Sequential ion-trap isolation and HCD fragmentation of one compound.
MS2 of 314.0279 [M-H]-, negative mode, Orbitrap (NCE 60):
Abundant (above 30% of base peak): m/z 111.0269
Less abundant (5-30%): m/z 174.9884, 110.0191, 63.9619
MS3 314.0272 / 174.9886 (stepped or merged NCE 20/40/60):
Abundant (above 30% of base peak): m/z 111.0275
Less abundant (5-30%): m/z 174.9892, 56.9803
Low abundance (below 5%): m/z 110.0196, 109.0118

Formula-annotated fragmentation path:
C11H12N3O4S2-, minus C5H5N3O2 gives C6H7O2S2-
formula: C11H13N3O4S2
smiles: Cc1cc(S(=O)(=O)Nc2cnn(CC(=O)O)c2)c(C)s1
